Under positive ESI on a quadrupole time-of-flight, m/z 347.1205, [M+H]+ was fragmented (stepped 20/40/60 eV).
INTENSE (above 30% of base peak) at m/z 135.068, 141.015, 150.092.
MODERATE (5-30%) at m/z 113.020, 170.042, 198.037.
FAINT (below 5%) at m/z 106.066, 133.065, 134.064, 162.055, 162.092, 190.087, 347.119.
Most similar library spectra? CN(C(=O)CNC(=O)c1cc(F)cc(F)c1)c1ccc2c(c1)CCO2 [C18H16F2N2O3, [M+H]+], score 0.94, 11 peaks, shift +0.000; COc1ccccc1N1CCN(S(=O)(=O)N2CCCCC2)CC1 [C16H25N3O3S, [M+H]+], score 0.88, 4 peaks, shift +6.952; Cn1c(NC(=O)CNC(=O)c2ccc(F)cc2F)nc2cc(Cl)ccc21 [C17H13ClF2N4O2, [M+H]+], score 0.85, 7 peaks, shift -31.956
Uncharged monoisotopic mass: 346.1129
Which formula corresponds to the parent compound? C18H16F2N2O3
Compound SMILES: CN(C(=O)CNC(=O)c1ccc(F)c(F)c1)c1ccc2c(c1)CCO2
